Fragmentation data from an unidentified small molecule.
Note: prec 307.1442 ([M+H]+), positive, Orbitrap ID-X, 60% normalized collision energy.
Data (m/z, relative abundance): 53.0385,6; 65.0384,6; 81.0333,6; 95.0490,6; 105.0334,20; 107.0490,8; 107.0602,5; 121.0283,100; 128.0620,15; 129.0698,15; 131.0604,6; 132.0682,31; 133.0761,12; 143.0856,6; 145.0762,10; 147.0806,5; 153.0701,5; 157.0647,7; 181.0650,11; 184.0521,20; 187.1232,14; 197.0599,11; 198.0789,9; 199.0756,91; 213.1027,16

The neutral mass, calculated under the [M+H]+ assumption, is 307.1442 - 1.0073 = 306.1369 Da.
17 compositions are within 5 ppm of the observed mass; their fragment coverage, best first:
C19H18N2O2 +0.3 ppm, 100%
C9H16F2N8O2 +1.6 ppm, 96%
C16H19FN2O3 -3.4 ppm, 95%
Of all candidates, C19H18N2O2 explains the product ions best (+0.3 ppm, RDBE 12).
MS2 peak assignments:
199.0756 C13H11O2+, loss of C6H8N2
184.0521 C12H8O2+, loss of C7H11N2
132.0682 C8H8N2+, loss of C11H11O2
121.0283 C7H5O2+, loss of C12H14N2
105.0334 C7H5O+, loss of C12H14N2O; benzoyl
Our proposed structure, Nc1ccccc1NC1=C2C(=O)c3ccccc3OC2CCC1, matches the formula C19H18N2O2.
